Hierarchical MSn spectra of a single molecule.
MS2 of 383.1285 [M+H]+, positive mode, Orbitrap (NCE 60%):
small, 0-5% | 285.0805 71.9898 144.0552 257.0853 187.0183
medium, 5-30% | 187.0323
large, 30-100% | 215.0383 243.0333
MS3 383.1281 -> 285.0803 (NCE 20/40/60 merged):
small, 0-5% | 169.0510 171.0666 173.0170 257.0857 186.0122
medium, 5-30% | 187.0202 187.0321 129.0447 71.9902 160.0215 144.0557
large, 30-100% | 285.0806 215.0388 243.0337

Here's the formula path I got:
C18H19N6O2S+ -(C4H6N2O)-> C14H13N4OS+
1. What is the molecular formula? C18H18N6O2S
2. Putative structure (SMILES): Cc1cc(NC(=O)CSc2nnc3c4ccccc4n(C(C)C)c3n2)no1
